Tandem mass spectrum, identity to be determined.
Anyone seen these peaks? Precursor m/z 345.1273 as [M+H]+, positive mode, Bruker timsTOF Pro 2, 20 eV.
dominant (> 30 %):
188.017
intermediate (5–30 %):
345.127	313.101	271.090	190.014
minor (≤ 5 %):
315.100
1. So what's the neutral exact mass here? 344.1195
2. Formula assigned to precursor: C18H21N2O3S+
3. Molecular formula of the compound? C18H20N2O3S
4. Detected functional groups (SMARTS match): ester, amide, methoxy, benzene ring, piperidine, thiazole
5. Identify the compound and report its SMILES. COC(=O)CC1CCCCN1C(=O)c1ccc(-c2cscn2)cc1
